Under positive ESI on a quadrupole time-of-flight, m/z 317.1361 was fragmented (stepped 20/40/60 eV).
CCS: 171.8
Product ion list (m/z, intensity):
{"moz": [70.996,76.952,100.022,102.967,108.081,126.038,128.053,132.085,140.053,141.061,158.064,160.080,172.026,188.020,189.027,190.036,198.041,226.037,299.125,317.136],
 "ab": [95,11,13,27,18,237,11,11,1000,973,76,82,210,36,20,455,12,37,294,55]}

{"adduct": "[M+H]+", "neutral_mass": "316.1279", "precursor_ion": "C14H25N2O2S2+", "fragments": "190.036 C7H12NOS2+; 141.061 C7H11NS+; 140.053 C7H10NS+", "formula": "C14H24N2O2S2", "rdbe": "4", "groups": "amide, thiazole", "smiles": "CC(C)CNC(=O)C(C)S(=O)Cc1csc(C(C)C)n1"}
